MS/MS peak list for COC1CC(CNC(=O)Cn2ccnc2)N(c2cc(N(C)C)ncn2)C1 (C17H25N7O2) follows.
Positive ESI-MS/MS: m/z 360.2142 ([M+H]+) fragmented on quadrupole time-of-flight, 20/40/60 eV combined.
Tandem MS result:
MINOR (<5%): m/z 95.0610 / 139.0984 / 151.0981 / 162.0906 / 189.1132 / 194.1174 / 221.1403
MODERATE (5-30%): m/z 81.0449 / 109.0401 / 163.0985 / 179.0933 / 203.1297 / 252.1820 / 292.1769
MAJOR (>30%): m/z 235.1558 / 360.2151
